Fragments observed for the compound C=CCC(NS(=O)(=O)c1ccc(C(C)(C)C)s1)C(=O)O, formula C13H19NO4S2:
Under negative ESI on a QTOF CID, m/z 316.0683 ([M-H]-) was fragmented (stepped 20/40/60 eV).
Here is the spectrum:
77.9650 6 NO2S-
139.0589 100 C8H11S-
203.0209 39 C8H11O2S2-
218.0315 31 C8H12NO2S2-
316.0685 48 C13H18NO4S2-
